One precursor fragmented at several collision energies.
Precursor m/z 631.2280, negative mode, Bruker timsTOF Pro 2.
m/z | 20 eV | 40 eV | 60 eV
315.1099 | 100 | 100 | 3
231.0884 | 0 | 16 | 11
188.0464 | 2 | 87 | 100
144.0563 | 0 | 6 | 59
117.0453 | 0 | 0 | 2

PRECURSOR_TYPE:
[2M-H]-
Candidate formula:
C15H16N4O4
Write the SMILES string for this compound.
O=C(O)CC1CN(C(=O)c2ccc(-n3cncn3)cc2)CCO1
